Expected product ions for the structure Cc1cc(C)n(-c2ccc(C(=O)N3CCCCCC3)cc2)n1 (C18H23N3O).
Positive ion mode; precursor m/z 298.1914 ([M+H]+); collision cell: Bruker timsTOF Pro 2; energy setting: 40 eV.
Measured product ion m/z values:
above 30% of base peak: 199.0875 [C12H11N2O+]	298.1922 [C18H24N3O+]
5-30%: 98.0967 [C6H12N+]	126.0920 [C7H12NO+]	130.0655 [C9H8N+]	158.0610 [C10H8NO+]	171.0926 [C11H11N2+]	258.1604 [C15H20N3O+]
